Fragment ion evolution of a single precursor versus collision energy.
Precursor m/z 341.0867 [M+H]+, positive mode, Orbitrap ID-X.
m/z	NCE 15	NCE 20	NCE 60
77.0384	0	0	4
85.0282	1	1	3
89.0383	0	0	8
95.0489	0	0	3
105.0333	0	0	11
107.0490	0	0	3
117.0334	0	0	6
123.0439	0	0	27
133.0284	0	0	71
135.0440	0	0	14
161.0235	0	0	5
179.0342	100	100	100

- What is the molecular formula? C15H16O9
- Can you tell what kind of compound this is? Coumarin glycosides
- NP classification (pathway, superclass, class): Shikimates and Phenylpropanoids; Coumarins; Simple coumarins
- 2D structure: O=c1ccc2ccc(O)c(OC3OC(CO)C(O)C(O)C3O)c2o1
- Substance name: Daphnetin-8-glucoside
- Has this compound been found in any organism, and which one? Rhododendron lepidotum, Daphne oleoides, Daphne tangutica, among others
